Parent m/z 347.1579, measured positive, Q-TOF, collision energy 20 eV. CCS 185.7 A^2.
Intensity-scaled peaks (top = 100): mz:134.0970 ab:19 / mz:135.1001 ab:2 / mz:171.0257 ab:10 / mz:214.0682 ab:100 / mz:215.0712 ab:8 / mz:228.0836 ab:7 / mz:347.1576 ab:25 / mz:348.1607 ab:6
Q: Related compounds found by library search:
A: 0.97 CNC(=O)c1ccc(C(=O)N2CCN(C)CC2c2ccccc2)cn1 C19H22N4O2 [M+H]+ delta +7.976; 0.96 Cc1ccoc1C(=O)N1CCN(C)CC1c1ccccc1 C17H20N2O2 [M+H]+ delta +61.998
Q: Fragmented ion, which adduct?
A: [M+H]+
Q: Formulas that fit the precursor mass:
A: C22H22N2S (+0.7 ppm), C14H26N4O2S2 (+2.6 ppm), C19H20F2N2O2 (+3.9 ppm), C24H20F2 (-7.8 ppm); 66 CHNOPSFCl formulas within 10 ppm
Q: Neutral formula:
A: C19H20F2N2O2
Q: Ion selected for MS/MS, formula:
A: C19H21F2N2O2+
Q: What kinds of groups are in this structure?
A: amide, tertiary amine, benzene ring, piperazine
Q: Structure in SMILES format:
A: CN1CCN(C(=O)c2ccc(OC(F)F)cc2)C(c2ccccc2)C1
Q: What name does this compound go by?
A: 1-[4-(difluoromethoxy)benzoyl]-4-methyl-2-phenylpiperazine
